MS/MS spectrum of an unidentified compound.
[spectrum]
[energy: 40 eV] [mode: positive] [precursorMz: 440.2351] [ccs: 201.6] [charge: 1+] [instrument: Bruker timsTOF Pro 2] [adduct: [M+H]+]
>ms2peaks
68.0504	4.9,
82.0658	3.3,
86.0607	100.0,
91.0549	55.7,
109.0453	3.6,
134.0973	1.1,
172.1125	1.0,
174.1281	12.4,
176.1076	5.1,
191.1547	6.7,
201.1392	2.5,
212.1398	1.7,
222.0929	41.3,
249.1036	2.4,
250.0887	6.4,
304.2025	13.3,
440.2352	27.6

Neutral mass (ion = [M+H]+): 440.2351 - 1.0073 = 439.2278 Da.
The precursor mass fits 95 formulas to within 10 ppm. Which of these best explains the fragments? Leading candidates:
C18H30FN9OS 0.0 ppm, 100%
C22H31F2N3O4 -1.0 ppm, 100%
C25H30FN3O3 +1.6 ppm, 100%
Fragment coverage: C25H30FN3O3 equals C22H31F2N3O4. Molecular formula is C25H30FN3O3 (+1.6 ppm, RDBE 12).
Fragments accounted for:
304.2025 C17H26N3O2+, loss of C8H5FO
250.0887 C13H13FNO3+, loss of C12H18N2
222.0929 C12H13FNO2+, loss of C13H18N2O
191.1547 C12H19N2+, loss of C13H12FNO3
176.1076 C11H14NO+, loss of C14H17FN2O2
174.1281 C12H16N+, loss of C13H15FN2O3
109.0453 C7H6F+, loss of C18H25N3O3; fluorobenzyl
86.0607 C4H8NO+, loss of C21H23FN2O2
68.0504 C4H6N+, loss of C21H25FN2O3
Substructures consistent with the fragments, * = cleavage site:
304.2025 *N1CC(O)CC1C(=O)NC1CC(C)N(Cc2ccccc2)C1
250.0887 *C(=O)C1CC(O)CN1C(=O)Cc1ccccc1F
222.0929 *C1CC(O)CN1C(=O)Cc1ccccc1F
191.1547 *NC1CC(C)N(Cc2ccccc2)C1
In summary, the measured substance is CC1CC(NC(=O)C2CC(O)CN2C(=O)Cc2ccccc2F)CN1Cc1ccccc1, of composition C25H30FN3O3.
